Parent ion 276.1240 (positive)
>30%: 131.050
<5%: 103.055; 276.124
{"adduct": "[M+H]+", "formula": "C15H17NO4", "fragments": "131.050 C9H7O+", "groups": "carboxylic acid, tertiary amine, benzene ring, morpholine, furan", "smiles": "O=C(O)CC1CN(Cc2coc3ccccc23)CCO1", "instrument": "Bruker timsTOF Pro 2", "collision_energy": "20 eV"}
